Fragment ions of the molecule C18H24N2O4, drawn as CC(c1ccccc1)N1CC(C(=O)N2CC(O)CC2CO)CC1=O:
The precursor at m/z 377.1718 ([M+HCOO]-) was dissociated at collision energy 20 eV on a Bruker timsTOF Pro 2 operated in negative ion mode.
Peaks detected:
214.0873: 22 = C13H12NO2-
232.0971: 33
283.1448: 9 = C17H19N2O2-
331.1663: 100 = C18H23N2O4-
377.1712: 29
